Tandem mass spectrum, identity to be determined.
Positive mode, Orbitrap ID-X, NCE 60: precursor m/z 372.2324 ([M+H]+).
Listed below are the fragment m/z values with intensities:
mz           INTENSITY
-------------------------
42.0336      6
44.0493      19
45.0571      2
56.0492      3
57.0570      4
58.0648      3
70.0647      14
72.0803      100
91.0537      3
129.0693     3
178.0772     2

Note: [M+H]+ assumed; M = 372.2324 - 1.0073 = 371.2251 Da.
19 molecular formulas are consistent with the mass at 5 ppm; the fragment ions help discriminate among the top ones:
C26H29NO +0.6 ppm, 100%
C16H27F2N7O +1.6 ppm, 100%
C19H26FN7 +4.7 ppm, 100%
C19H26FN7 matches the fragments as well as C26H29NO; still, the formula is C26H29NO (+0.6 ppm, RDBE 13).
My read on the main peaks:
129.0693 C10H9+, loss of C16H21NO
91.0537 C7H7+, loss of C19H23NO
72.0803 C4H10N+, loss of C22H20O
70.0647 C4H8N+, loss of C22H22O
57.0570 C3H7N+, loss of C23H23O
56.0492 C3H6N+, loss of C23H24O
44.0493 C2H6N+, loss of C24H24O
42.0336 C2H4N+, loss of C24H26O
Annotation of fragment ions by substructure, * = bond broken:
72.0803 *CCN(C)C
70.0647 *CCN(C)C
57.0570 *CN(C)C
56.0492 *CN(C)C
What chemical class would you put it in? Stilbenes
Structure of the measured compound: tamoxifen, C26H29NO, CCC(=C(c1ccccc1)c1ccc(OCCN(C)C)cc1)c1ccccc1.
The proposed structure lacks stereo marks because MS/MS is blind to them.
